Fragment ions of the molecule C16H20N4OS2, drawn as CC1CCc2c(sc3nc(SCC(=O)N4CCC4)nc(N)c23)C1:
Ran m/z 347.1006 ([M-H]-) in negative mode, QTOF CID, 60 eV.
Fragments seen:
142.0403(2),173.0047(3)
174.0133(100) <C8H4N3S->,190.0571(10) <C10H10N2S->
216.0612(49) <C11H10N3S->,217.0605(3)
CCS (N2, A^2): 186.2
